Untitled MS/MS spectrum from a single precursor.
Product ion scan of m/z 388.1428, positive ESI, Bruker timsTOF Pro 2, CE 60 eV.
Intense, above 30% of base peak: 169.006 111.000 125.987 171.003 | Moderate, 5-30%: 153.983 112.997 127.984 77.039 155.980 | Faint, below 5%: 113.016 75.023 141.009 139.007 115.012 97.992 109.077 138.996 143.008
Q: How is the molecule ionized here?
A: [M+H]+
Q: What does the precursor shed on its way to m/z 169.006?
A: C12H17N3O
Q: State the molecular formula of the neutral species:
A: C20H22ClN3O3
Q: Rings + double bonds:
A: 11
Q: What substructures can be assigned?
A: amide; methoxy; benzene ring; pyridine; piperidine; aryl chloride
Q: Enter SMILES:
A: COc1ccc(Cl)cc1C(=O)N1CCC(C(=O)NCc2cccnc2)CC1
